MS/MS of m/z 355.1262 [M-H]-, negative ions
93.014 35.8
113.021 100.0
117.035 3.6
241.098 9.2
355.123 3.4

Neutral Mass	356.1336
Formula	C20H18F2N2O2
Groups	amide; benzene ring; aryl fluoride
Smiles	CC(C)(CNC(=O)c1cc(F)cc(F)c1)c1coc(-c2ccccc2)n1
Instrument	Bruker timsTOF Pro 2
Collision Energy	40 eV
Ccs	190.9
